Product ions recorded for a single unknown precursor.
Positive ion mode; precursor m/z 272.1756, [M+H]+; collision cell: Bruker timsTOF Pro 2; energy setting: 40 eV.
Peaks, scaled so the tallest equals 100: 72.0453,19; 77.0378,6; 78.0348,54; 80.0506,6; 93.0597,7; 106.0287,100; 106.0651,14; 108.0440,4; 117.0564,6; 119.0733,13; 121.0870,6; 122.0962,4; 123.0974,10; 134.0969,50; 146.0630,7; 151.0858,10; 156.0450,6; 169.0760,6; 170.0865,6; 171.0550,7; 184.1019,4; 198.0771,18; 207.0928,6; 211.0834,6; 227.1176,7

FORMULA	C16H21N3O
GROUPS	amide, aniline nitrogen, benzene ring
SMILES	CCN(Cc1ccc(C(=O)N(C)C)[nH]1)c1ccccc1
